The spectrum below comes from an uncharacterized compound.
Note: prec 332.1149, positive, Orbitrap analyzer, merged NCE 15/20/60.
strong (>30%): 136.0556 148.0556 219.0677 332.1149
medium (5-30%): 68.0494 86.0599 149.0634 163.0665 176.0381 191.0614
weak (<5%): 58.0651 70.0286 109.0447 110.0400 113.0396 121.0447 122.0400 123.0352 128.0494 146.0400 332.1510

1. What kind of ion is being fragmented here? [M+H]+
2. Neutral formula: C15H14FN5O3
3. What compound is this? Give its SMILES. Cc1c(N2C(=O)C3CC(O)CN3C2=O)nnn1-c1ccc(F)cc1
